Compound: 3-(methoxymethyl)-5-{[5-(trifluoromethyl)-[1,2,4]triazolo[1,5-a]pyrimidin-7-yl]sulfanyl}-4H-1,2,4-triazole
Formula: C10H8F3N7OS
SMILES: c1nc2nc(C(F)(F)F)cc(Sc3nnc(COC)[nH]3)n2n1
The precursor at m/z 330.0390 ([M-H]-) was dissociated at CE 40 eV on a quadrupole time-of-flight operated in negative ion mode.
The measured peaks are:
227.031 999
174.016 952
218.996 916
201.027 384
202.035 360
187.024 211
170.983 86
200.019 65
CCS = 164.1
